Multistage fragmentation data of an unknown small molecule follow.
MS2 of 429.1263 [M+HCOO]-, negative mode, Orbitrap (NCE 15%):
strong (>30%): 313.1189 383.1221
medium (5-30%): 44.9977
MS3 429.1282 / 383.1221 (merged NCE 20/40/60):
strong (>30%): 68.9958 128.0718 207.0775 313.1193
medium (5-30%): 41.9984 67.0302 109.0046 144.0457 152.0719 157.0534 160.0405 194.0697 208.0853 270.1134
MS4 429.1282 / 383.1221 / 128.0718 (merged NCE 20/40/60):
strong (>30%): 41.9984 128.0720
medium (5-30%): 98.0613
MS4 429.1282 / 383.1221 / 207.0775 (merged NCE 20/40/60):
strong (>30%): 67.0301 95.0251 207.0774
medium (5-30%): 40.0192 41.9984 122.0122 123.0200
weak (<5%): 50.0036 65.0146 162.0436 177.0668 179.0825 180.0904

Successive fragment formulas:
C19H20F3N2O6-, minus CH2O2 gives C18H18F3N2O4-, minus C8H7F3O gives C10H11N2O3-
From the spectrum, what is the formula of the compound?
C18H19F3N2O4
Predicted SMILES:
O=C(NCC(O)(c1ccccc1)C(F)(F)F)c1coc(C2CCOCC2)n1
